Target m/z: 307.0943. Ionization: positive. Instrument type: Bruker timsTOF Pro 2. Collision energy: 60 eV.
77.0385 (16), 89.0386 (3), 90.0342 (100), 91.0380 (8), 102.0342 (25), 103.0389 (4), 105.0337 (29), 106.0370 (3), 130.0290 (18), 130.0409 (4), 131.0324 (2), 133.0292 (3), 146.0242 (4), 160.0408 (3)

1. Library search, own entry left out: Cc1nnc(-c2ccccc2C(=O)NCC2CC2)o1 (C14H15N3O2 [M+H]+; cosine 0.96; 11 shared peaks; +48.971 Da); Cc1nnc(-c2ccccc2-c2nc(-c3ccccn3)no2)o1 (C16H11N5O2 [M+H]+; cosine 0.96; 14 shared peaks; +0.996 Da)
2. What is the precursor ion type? [M+H]+
3. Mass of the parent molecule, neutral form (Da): 306.0865
4. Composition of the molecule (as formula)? C15H10N6O2
5. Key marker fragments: 77.0385 = phenyl
6. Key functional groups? benzene ring
7. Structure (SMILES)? Cc1nnc(-c2ccccc2-c2nc(-c3cnccn3)no2)o1
8. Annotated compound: 2-{5-[2-(5-methyl-1,3,4-oxadiazol-2-yl)phenyl]-1,2,4-oxadiazol-3-yl}pyrazine
